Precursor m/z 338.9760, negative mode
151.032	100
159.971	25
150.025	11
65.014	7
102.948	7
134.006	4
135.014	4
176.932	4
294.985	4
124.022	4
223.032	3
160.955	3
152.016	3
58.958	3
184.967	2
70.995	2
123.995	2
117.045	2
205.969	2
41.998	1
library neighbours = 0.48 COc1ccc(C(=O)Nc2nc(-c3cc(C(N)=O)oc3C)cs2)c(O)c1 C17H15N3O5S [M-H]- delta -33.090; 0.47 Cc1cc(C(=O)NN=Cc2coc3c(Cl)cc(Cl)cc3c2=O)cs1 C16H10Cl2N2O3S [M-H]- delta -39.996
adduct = [M-H]-
candidate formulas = C14H10Cl2N2O2S (-2.1 ppm), C15H11Cl2O3P (+2.9 ppm), C10H5N4O8P (-3.6 ppm), C15H4F4O3S (+4.6 ppm), C10H11ClFN2O4PS (-5.0 ppm); 62 CHNOPSFCl formulas within 5 ppm
formula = C14H10Cl2N2O2S
precursor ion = C14H9Cl2N2O2S-
fragments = 294.985 C13H9Cl2N2S-, 223.032 C13H7N2S-
smiles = Cc1sc2[nH]c(=O)n(-c3ccc(Cl)c(Cl)c3)c(=O)c2c1C
name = 3-(3,4-dichlorophenyl)-5,6-dimethylthieno[2,3-d]pyrimidine-2,4(1H,3H)-dione
instrument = Orbitrap ID-X
collision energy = NCE 60
